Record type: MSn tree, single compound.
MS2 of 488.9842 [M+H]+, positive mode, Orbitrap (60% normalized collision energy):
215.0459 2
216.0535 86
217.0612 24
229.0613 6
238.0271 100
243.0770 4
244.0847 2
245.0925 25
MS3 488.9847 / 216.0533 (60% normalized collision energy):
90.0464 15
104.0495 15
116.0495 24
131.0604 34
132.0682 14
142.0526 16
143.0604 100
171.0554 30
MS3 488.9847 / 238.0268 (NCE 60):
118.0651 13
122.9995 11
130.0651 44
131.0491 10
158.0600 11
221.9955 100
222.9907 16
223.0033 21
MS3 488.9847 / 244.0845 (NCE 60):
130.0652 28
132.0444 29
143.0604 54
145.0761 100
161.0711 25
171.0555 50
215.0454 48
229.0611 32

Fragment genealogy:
C19H16Cl3N2O5S+, minus C8H8Cl3O2S gives C11H8N2O3+
C19H16Cl3N2O5S+, minus C8H7Cl2NO2S gives C11H9ClNO3+
C19H16Cl3N2O5S+, minus C6H4Cl3O2S gives C13H12N2O3+
What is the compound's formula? C19H15Cl3N2O5S
Name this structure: Vonafexor
Give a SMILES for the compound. O=C(O)c1cc2c(Cl)c(N3CCN(S(=O)(=O)c4c(Cl)cccc4Cl)CC3)ccc2o1
